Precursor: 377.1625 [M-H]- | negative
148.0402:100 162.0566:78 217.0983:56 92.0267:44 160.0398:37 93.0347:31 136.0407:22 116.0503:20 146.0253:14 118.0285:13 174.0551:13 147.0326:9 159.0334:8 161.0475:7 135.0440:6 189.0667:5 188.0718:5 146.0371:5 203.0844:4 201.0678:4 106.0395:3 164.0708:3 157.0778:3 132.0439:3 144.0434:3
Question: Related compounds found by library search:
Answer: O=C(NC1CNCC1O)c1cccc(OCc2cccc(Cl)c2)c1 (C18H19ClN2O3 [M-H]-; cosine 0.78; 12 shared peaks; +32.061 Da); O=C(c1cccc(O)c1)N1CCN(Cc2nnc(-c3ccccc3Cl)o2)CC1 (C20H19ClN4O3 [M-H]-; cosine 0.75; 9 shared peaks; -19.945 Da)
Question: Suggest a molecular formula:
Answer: C21H22N4O3
Question: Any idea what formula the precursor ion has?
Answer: C21H21N4O3-
Question: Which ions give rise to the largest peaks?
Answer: 217.0983 C12H13N2O2-, 162.0566 C9H8NO2-, 160.0398 C9H6NO2-, 148.0402 C8H6NO2-, 136.0407 C7H6NO2-, 116.0503 C8H6N-, 93.0347 C6H5O-, 92.0267 C4H2N3-
Question: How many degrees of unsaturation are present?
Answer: 13
Question: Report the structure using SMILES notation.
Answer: Cc1ccccc1-c1nnc(CN2CCN(C(=O)c3cccc(O)c3)CC2)o1
Question: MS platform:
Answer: Bruker timsTOF Pro 2
Question: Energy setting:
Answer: 60 eV
Question: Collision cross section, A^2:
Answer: 192.3
